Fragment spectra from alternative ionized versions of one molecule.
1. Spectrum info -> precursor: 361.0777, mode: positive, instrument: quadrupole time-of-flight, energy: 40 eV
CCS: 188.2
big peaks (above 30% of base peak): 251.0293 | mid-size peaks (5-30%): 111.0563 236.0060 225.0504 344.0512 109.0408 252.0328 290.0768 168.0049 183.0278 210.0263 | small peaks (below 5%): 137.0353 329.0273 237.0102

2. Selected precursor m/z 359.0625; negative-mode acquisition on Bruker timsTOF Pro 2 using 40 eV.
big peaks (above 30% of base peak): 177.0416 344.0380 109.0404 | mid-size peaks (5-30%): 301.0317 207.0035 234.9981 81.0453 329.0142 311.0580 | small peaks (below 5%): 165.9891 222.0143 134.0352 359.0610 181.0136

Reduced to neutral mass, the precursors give 360.0704 from 361.0777 as [M+H]+, 360.0698 from 359.0625 as [M-H]-.
{"formula": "C16H13FN4O3S", "fragments": "from the [M+H]+ precursor, 344.0512 C16H11FN3O3S+; 329.0273 C15H8FN3O3S+; 251.0293 C11H8FN2O2S+; 225.0504 C10H10FN2OS+; 210.0263 C9H7FN2OS+", "smiles": "COc1ccc(-c2csc(NC(=O)c3cc(C)nc(O)n3)n2)cc1F", "name": "N-[4-(3-fluoro-4-methoxyphenyl)-1,3-thiazol-2-yl]-2-hydroxy-6-methylpyrimidine-4-carboxamide"}
